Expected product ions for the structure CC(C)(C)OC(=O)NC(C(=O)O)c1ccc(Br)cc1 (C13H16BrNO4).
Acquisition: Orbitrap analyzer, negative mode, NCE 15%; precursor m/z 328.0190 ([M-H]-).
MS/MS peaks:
41.9980	22	CNO-
57.9928	5	CNO2-
78.9182	100	Br-
111.9159	3
179.9445	5	C7H3BrN-
181.9602	17	C7H5BrN-
209.9550	85	C8H5BrNO-
241.9449	14	C8H5BrNO3-
253.9449	5	C9H5BrNO3-
284.0281	40	C12H15BrNO2-
328.0182	3	C13H15BrNO4-
